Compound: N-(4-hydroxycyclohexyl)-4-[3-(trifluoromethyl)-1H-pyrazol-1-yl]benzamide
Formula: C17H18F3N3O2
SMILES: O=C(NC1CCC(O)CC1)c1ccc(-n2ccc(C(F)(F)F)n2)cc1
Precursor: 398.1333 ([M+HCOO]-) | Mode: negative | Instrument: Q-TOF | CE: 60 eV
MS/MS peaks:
# High [30-100%]
211.049 [C10H6F3N2-] / 135.018 [C4H2F3N2-] / 116.051 [C8H6N-]
